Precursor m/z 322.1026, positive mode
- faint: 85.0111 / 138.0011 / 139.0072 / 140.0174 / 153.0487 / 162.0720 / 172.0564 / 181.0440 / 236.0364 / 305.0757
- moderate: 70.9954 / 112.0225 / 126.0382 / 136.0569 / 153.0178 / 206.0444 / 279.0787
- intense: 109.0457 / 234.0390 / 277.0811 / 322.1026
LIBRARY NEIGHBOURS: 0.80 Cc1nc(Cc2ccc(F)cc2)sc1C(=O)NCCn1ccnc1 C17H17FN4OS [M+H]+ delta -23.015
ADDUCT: [M+H]+
NEUTRAL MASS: 321.0947
CANDIDATE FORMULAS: C23H12FN (-0.2 ppm), C15H16FN3O2S (+1.9 ppm), C8H20ClN3O8 (+4.5 ppm), C15H13F2N3O3 (+8.8 ppm), C8H21FN3O5PS (+9.2 ppm); 60 CHNOPSFCl formulas within 10 ppm
FORMULA: C15H16FN3O2S
FRAGMENTS: 305.0757 C15H14FN2O2S+, 277.0811 C14H14FN2OS+, 234.0390 C12H9FNOS+, 206.0444 C11H9FNS+, 109.0457 C7H6F+
RDBE: 9
SMILES: Cc1nc(Cc2ccc(F)cc2)sc1C(=O)NC(C)C(N)=O
INSTRUMENT: Bruker timsTOF Pro 2
COLLISION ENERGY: 20/40/60 eV combined
CCS: 178.0
